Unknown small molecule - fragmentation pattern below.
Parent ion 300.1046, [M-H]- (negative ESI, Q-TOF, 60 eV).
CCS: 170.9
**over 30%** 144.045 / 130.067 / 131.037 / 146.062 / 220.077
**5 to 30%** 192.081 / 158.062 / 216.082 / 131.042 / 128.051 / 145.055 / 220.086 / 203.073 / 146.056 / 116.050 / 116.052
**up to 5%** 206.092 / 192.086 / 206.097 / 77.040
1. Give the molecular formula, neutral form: C17H16FNO3
2. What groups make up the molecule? carboxylic acid, amide, benzene ring, aryl fluoride
3. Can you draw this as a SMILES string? CC(C(=O)NCc1cccc(C(=O)O)c1)c1ccccc1F
